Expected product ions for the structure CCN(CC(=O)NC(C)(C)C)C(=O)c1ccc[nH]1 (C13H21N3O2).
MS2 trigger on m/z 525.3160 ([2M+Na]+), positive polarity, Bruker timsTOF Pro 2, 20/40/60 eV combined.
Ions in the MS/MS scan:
>30%: 274.1524. 5-30%: 181.1308. <5%: 181.1339 179.0815.
